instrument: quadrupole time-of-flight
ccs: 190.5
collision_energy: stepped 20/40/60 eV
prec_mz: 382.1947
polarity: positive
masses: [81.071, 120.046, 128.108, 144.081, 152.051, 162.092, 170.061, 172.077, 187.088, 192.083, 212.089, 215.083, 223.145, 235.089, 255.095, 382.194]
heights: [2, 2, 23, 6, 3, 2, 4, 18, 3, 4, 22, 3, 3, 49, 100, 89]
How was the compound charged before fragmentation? [M+H]+
Neutral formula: C19H25F2N3O3
Which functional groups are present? aniline nitrogen; urea; benzene ring; pyrrolidine
Inferred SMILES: O=C(NC1CCN(c2ccccc2OC(F)F)C1)N1CC2(CCCOC2)C1
Chemical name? N-{1-[2-(difluoromethoxy)phenyl]pyrrolidin-3-yl}-6-oxa-2-azaspiro[3.5]nonane-2-carboxamide
